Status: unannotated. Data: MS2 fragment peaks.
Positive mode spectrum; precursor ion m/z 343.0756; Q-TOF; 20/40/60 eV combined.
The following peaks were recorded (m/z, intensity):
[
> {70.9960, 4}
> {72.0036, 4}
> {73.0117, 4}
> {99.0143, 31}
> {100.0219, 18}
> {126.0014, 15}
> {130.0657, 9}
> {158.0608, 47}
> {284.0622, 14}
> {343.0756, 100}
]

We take [M+H]+, so the intact neutral weighs 343.0756 - 1.0073 = 342.0683 Da.
Of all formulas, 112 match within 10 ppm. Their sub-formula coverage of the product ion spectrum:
C10H14N8O2S2 +0.6 ppm, 95%
C14H15FN2O5S -0.7 ppm, 88%
C9H16ClFN6O3S +1.8 ppm, 91%
C17H14N2O4S +2.6 ppm, 95%
C15H16F2N2OS2 +3.3 ppm, 88%
The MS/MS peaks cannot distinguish C17H14N2O4S from C10H14N8O2S2. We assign C17H14N2O4S (+2.6 ppm error, RDBE 12).
Fragments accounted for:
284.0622 C15H12N2O2S+, loss of C2H3O2
158.0608 C10H8NO+, loss of C7H7NO3S
126.0014 C5H4NOS+, loss of C12H11NO3
100.0219 C4H6NS+, loss of C13H9NO4
99.0143 C4H5NS+, loss of C13H10NO4
Likely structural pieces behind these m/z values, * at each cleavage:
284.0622 *Oc1ccc(NC(=O)c2scnc2C)c2ccccc12
158.0608 *Nc1ccc(O*)c2ccccc12
126.0014 *C(=O)c1scnc1C
100.0219 *c1scnc1C
Match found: C17H14N2O4S / Cc1ncsc1C(=O)Nc1ccc(OCC(=O)O)c2ccccc12
